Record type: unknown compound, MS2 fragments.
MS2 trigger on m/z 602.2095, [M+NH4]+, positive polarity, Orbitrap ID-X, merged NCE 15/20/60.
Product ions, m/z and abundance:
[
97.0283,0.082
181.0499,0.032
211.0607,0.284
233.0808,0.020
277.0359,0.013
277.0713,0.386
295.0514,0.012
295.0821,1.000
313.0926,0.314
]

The [M+NH4]+ assignment implies a neutral mass of 602.2095 - 18.0338 = 584.1757 Da.
389 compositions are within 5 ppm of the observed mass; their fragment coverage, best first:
C31H28F4N2O3S 0.0 ppm, 100%
C30H31Cl2FN4O3 -0.1 ppm, 100%
C26H32O15 +2.7 ppm, 100%
Fragment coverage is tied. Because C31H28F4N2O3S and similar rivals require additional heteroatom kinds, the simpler C26H32O15 is chosen (+2.7 ppm; RDBE 11).
Peak-by-peak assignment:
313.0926 C14H17O8+, loss of C12H19NO7
295.0821 C14H15O7+, loss of C12H21NO8
277.0713 C14H13O6+, loss of C12H23NO9
211.0607 C10H11O5+, loss of C16H25NO10
181.0499 C9H9O4+, loss of C17H27NO11
97.0283 C5H5O2+, loss of C21H31NO13
Substructure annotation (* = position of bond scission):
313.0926 *C1OCC(O)(COC(=O)c2cc(OC)c(O)c(OC)c2)C1O
211.0607 *COC(=O)c1cc(OC)c(O)c(OC)c1
181.0499 *C(=O)c1cc(OC)c(O)c(OC)c1
Verdict: Seguinoside F, formula C26H32O15, SMILES COc1cc(C(=O)OCC2(O)COC(OC3C(Oc4ccc(O)cc4)OC(CO)C(O)C3O)C2O)cc(OC)c1O.
